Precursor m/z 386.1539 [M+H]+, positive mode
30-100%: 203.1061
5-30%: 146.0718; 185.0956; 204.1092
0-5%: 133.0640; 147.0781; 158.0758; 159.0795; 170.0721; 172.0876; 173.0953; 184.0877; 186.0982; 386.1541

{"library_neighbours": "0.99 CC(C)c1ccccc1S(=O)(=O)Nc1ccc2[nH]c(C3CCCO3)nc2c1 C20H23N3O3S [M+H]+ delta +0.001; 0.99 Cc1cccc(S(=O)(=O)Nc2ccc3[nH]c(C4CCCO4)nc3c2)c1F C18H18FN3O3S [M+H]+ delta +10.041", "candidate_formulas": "C20H23N3O3S (+1.6 ppm), C21H24NO4P (+6.0 ppm), C18H22F3N3OS (+7.9 ppm); 103 CHNOPSFCl formulas within 10 ppm", "formula": "C20H23N3O3S", "precursor_ion": "C20H24N3O3S+", "smiles": "C1(c2nc3cc(NS(=O)(=O)c4c(C)cc(C)cc4C)ccc3[nH]2)CCCO1", "instrument": "Bruker timsTOF Pro 2", "collision_energy": "40 eV", "ccs": "200.3"}
